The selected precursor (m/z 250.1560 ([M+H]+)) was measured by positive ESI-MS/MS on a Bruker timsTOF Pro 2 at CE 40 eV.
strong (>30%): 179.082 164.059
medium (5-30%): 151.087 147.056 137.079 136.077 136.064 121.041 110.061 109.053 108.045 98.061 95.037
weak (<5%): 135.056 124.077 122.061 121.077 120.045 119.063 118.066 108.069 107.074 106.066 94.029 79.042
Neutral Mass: 249.1477
Precursor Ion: C13H20N3O2+
Fragments: 179.082 C9H11N2O2+, 164.059 C8H8N2O2+, 136.077 C8H10NO+, 110.061 C6H8NO+, 95.037 C5H5NO+
Neutral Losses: C4H9N (pyrrolidine) to 179.082
Formula: C13H19N3O2
Rdbe: 6
Groups: methoxy; urea; pyridine; pyrrolidine
Smiles: COc1cnccc1C(C)NC(=O)N1CCCC1
